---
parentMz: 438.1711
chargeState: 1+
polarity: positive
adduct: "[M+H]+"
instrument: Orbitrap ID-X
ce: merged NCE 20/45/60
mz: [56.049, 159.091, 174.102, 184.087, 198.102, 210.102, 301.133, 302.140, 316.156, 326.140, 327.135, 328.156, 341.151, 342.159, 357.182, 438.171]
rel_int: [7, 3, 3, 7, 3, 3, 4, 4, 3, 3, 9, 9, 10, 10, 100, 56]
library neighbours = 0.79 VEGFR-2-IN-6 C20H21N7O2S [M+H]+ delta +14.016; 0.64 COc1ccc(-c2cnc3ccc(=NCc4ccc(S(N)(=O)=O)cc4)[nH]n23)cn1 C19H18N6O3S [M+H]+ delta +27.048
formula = C21H23N7O2S
precursor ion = C21H24N7O2S+
class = Organic nitrogen compounds > Organonitrogen compounds > Amines
groups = aniline nitrogen, sulfonamide, benzene ring, pyrazole, pyrimidine
smiles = Cc1ccc(Nc2nccc(N(C)c3ccc4c(C)n(C)nc4c3)n2)cc1S(N)(=O)=O
name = Pazopanib
